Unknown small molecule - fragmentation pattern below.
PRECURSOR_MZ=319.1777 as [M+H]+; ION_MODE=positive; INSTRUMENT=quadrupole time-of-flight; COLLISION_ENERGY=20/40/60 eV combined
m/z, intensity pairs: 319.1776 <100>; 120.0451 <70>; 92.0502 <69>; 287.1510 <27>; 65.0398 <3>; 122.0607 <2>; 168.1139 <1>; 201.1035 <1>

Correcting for [M+H]+, the parent compound comes out at 319.1777 - 1.0073 = 318.1704 Da.
Mass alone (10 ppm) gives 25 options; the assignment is C16H22N4O3, error +3.9 ppm, RDBE 8.
Main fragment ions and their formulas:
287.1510 C15H19N4O2+, loss of methanol (CH4O)
120.0451 C7H6NO+, loss of C9H17N3O2
92.0502 C6H6N+, loss of C10H17N3O3
Cleaved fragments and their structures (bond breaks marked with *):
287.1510 *CCN1C(=O)NC2CN(C(=O)c3cccnc3C)CCC21
120.0451 *C(=O)c1cccnc1C
92.0502 *c1cccnc1C
Matched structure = (3aR,7aS)-1-(2-methoxyethyl)-5-(2-methylpyridine-3-carbonyl)-octahydro-1H-imidazo[4,5-c]pyridin-2-one, C16H22N4O3, COCCN1C(=O)NC2CN(C(=O)c3cccnc3C)CCC21
